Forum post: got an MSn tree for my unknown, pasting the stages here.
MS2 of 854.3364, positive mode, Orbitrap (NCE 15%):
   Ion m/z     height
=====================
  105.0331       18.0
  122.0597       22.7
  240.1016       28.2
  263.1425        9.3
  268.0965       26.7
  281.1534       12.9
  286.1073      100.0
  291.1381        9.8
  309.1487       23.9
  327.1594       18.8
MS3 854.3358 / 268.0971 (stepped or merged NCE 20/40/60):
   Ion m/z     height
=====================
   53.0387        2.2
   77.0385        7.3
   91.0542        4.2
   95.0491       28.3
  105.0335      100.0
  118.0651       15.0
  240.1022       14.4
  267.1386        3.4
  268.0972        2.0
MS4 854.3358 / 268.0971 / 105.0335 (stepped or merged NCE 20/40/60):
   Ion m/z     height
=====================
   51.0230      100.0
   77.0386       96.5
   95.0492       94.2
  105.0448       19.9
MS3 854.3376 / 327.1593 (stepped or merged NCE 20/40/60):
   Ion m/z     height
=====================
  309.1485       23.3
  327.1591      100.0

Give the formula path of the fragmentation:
C47H52NO14+, minus C31H38O11 gives C16H14NO3+, minus C9H9NO2 gives C7H5O+
Adduct	[M+H]+
Formula	C47H51NO14
Smiles	CC(=O)OC1C(=O)C2(C)C(O)CC3OCC3(OC(C)=O)C2C(OC(=O)c2ccccc2)C2(O)CC(OC(=O)C(O)C(NC(=O)c3ccccc3)c3ccccc3)C(C)=C1C2(C)C
